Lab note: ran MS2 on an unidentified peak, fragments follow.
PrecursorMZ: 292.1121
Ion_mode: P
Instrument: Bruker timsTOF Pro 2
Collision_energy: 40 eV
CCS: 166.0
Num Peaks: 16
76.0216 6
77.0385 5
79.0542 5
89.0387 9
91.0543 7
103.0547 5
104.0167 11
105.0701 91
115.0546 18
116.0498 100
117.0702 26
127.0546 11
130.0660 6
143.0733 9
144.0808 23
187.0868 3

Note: [M+H]+ assumed; M = 292.1121 - 1.0073 = 291.1048 Da.
10 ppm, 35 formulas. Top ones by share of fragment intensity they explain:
C14H17N3O2S +2.3 ppm, 98%
C9H12F3N7O -2.5 ppm, 93%
C14H14FN3O3 +10.0 ppm, 93%
m/z 76.0216 unexplained by C9H12F3N7O; explained by C14H17N3O2S as C2H6NS+.
The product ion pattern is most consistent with C14H17N3O2S (mass error +2.3 ppm, RDBE 8).
The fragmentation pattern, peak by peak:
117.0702 C9H9+, loss of C5H9N3O2S
105.0701 C8H9+, loss of C6H9N3O2S
104.0167 C3H6NOS+, loss of C11H12N2O
91.0543 C7H7+, loss of C7H11N3O2S; benzyl/tropylium
89.0387 C7H5+, loss of C7H13N3O2S
Pieces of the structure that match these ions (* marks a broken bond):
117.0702 *CC(C)c1ccccc1
105.0701 *C(C)c1ccccc1
104.0167 *SCC(=O)NC
91.0543 *C(*)c1ccccc1
Record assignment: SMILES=CNC(=O)CSc1nnc(CC(C)c2ccccc2)o1; formula=C14H17N3O2S
Similar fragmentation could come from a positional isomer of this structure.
